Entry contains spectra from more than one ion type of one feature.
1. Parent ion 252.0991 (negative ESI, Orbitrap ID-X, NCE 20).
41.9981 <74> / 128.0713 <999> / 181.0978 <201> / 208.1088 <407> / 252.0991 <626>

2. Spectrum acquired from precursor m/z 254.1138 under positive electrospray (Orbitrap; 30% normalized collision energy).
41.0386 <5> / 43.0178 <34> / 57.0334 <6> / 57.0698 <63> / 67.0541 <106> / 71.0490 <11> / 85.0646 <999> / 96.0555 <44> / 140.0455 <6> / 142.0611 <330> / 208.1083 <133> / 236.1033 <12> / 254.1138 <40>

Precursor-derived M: 253.1064 from 252.0991 as [M-H]-, 253.1065 from 254.1138 as [M+H]+.
Which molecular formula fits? C11H15N3O4
Top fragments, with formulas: from the [M+H]+ precursor, 208.1083 C10H14N3O2+; 142.0611 C5H8N3O2+; 85.0646 C5H9O+; 67.0541 C5H7+; 57.0698 C4H9+
Assigned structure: O=C(O)Cn1cc(NC(=O)C2CCCCO2)cn1
